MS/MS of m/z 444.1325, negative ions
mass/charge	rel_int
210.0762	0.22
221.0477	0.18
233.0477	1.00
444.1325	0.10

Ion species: [M-H]-
Neutral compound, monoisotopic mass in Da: 445.1404
Possible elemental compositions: C22H24ClN3O5 (-1.5 ppm), C19H27NO9S (-2.0 ppm), C11H25ClF4N7O3P (+3.7 ppm); 114 CHNOPSFCl formulas within 5 ppm
Determine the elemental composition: C22H24ClN3O5
Formula, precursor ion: C22H23ClN3O5-
Which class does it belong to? Organoheterocyclic compounds / Piperidines
Groups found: amide; lactam; methoxy; aniline nitrogen; benzene ring; piperidine; aryl chloride
Propose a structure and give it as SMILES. N1(C(=O)c2cc(OC)c(OC)c(OC)c2)CCC2(CC1)NC(=O)c1ccc(Cl)cc1N2
Name: 7'-CHLORO-1-(3,4,5-TRIMETHOXYBENZOYL)-3',4'-DIHYDRO-1'H-SPIRO[PIPERIDINE-4,2'-QUINAZOLIN]-4'-ONE
Which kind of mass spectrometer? Orbitrap ID-X
Which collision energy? NCE 20
